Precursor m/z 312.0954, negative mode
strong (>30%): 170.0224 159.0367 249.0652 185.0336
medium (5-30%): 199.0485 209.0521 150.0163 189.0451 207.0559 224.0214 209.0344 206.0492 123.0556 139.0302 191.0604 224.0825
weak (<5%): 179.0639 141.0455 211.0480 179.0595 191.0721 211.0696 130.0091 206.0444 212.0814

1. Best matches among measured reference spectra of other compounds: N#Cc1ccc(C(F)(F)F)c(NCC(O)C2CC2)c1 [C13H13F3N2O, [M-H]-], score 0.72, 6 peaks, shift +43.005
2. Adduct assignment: [M-H]-
3. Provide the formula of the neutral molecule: C14H14F3N3O2
4. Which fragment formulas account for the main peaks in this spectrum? 249.0652 C13H8F3N2-; 199.0485 C9H6F3N2-; 185.0336 C8H4F3N2-; 170.0224 C8H3F3N-; 159.0367 C9H4FN2-
5. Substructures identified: amide; alcohol; aniline nitrogen; nitrile; benzene ring; piperidine; trifluoromethyl
6. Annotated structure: C1N(c2cc(C#N)ccc2C(F)(F)F)CCCC1(O)C(N)=O
7. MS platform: Bruker timsTOF Pro 2
8. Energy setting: 40 eV
9. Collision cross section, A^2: 165.2
